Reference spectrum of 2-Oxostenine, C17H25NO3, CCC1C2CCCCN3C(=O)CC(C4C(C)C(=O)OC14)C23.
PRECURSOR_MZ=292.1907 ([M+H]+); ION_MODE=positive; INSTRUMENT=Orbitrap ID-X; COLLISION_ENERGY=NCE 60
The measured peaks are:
mass/charge, Relative
55.054, 15
67.054, 16
70.065, 45
79.054, 13
81.069, 17
84.080, 19
91.054, 19
93.069, 24
95.085, 11
105.069, 29
107.085, 25
117.070, 16
119.085, 36
131.085, 25
133.101, 24
145.101, 24
147.117, 11
159.116, 21
204.138, 13
292.191, 100
